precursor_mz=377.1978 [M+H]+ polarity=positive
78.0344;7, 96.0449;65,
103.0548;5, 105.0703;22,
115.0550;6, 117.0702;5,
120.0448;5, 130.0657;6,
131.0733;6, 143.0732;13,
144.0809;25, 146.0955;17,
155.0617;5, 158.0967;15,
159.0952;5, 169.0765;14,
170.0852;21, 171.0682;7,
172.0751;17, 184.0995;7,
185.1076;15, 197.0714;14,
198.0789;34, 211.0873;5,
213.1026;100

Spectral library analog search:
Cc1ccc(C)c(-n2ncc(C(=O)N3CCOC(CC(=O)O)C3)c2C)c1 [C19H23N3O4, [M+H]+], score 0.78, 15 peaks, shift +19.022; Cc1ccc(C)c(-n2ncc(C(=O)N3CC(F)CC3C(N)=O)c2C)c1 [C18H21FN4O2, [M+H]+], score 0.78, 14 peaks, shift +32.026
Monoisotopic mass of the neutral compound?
376.1899
Candidate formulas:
C15H29F4N2O2P (+0.7 ppm), C22H24N4O2 (+1.6 ppm), C21H28O6 (+5.1 ppm), C14H31F3N4S2 (-9.8 ppm); 71 CHNOPSFCl formulas within 10 ppm
What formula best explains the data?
C22H24N4O2
Proposed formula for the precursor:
C22H25N4O2+
Output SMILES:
Cc1ccc(C)c(-n2ncc(C(=O)N3CCC(Oc4cccnc4)C3)c2C)c1
MS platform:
Bruker timsTOF Pro 2
Energy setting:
60 eV
Collision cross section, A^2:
198.8
